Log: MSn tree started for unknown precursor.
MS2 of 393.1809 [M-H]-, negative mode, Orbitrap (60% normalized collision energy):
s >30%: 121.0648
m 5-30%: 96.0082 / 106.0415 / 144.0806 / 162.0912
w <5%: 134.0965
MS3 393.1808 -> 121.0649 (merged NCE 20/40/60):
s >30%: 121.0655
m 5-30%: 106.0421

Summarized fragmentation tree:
C23H25N2O4- -(C15H16N2O3)-> C8H9O-
{"formula": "C23H26N2O4", "smiles": "CCOC(=O)C(Cc1c[nH]c2ccccc12)NC(=O)COc1ccc(CC)cc1"}
